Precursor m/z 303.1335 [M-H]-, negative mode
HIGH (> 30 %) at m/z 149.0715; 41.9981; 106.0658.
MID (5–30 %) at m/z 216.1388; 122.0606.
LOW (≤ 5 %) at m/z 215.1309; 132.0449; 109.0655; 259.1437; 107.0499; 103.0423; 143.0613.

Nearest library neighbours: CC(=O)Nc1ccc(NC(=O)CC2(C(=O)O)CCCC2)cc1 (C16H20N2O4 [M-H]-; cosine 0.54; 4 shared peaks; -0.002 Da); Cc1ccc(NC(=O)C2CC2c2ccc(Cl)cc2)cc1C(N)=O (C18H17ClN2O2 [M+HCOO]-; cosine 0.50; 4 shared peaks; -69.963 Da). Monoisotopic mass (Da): 304.1423. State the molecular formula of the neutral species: C16H20N2O4. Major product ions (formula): 216.1388 C14H18NO-; 149.0715 C8H9N2O-; 122.0606 C7H8NO-; 106.0658 C7H8N-; 41.9981 CNO-. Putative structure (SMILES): NC(=O)Cc1ccc(NC(=O)C2CCCC(C(=O)O)C2)cc1. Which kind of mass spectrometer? Orbitrap ID-X. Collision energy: 60% (normalized).
